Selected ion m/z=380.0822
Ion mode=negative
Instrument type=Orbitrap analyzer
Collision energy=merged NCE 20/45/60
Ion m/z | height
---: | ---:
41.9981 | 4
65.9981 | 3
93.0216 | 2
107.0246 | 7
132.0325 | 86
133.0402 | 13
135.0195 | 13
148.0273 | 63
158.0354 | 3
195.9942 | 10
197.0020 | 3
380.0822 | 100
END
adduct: [M-H]-
formula: C18H15N5O3S
smiles: O=c1[nH]c2ccc(S(=O)(=O)N3Cc4cnn(-c5ccccc5)c4C3)cc2[nH]1
